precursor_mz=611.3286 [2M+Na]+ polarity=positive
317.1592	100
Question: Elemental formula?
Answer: C14H22N4O3
Question: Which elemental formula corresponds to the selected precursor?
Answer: C28H44N8NaO6+
Question: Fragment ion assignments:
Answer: 317.1592 C14H22N4NaO3+
Question: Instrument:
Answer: Bruker timsTOF Pro 2
Question: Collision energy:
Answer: 20 eV
Question: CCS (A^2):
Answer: 234.5
